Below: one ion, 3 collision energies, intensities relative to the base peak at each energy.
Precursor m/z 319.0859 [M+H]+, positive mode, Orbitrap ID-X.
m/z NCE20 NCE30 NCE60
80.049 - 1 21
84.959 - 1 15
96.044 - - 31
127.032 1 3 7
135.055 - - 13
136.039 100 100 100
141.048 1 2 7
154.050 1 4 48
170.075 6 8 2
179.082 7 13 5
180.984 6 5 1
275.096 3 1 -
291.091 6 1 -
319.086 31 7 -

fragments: 179.082 C9H11N2O2+; 136.039 C7H6NO2+; 135.055 C7H7N2O+; 96.044 C5H6NO+; 80.049 C5H6N+
formula: C14H14N4O3S
smiles: COc1ncccc1C(=O)N1CCN(c2nccs2)C(=O)C1
